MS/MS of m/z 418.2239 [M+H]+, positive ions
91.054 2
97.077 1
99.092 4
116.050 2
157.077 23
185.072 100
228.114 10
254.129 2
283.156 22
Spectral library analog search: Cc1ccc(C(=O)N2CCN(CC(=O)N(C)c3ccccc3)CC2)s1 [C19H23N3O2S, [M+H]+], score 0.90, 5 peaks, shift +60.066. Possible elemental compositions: C24H27N5O2 (+0.4 ppm), C18H33Cl2N7 (-2.0 ppm), C13H35N7O4S2 (-6.2 ppm), C19H27N7O4 (+10.0 ppm); 84 CHNOPSFCl formulas within 10 ppm. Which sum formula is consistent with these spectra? C24H27N5O2. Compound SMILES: Cc1ccn(-c2cccc(C(=O)N3CCN(CC(=O)NCc4ccccc4)CC3)c2)n1. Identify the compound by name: N-benzyl-2-{4-[3-(3-methyl-1H-pyrazol-1-yl)benzoyl]piperazin-1-yl}acetamide. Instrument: Bruker timsTOF Pro 2. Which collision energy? 40 eV. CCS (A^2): 211.8.
